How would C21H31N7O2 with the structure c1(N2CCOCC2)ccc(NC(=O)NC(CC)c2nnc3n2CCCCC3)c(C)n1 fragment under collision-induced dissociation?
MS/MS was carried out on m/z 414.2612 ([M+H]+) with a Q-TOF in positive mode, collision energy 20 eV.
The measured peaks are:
strong (>30%): 414.2626 220.1088 195.1611
medium (5-30%): 221.1404
weak (<5%): 194.1294 178.1347 138.1031
Ion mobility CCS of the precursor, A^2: 210.8
